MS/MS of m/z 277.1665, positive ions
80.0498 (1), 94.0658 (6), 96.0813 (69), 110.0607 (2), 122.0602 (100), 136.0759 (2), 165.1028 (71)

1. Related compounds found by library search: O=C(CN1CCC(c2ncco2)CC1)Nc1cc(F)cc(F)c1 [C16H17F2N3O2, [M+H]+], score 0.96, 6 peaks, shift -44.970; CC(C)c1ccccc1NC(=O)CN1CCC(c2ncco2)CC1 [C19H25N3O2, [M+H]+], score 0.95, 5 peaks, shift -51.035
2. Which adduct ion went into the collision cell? [M+H]+
3. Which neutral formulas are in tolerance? C14H20N4O2 (+2.2 ppm), C9H21ClN8 (+5.3 ppm), C13H24O6 (+7.0 ppm); 8 CHNOPSFCl formulas within 10 ppm
4. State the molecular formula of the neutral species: C14H20N4O2
5. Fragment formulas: 165.1028 C9H13N2O+, 122.0602 C7H8NO+, 96.0813 C6H10N+
6. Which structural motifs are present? tertiary amine; piperidine
7. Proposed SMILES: CC(C)c1noc(CN2CCC(c3ncco3)CC2)n1
8. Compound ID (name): 4-(1,3-oxazol-2-yl)-1-{[3-(propan-2-yl)-1,2,4-oxadiazol-5-yl]methyl}piperidine
9. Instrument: Bruker timsTOF Pro 2
10. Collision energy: 40 eV
11. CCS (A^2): 164.3
